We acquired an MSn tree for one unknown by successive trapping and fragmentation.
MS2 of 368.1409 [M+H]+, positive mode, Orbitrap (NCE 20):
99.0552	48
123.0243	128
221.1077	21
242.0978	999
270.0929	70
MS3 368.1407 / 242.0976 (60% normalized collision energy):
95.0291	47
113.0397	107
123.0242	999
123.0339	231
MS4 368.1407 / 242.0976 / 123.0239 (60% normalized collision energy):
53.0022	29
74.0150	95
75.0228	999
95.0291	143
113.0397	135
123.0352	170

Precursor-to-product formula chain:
C20H19FN3O3+, minus C5H6N2O2 gives C15H13FNO+, minus C8H9N gives C7H4FO+
1. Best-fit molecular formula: C20H18FN3O3
2. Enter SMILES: Cc1cc(NC(=O)C(Cc2ccccc2)NC(=O)c2ccccc2F)no1
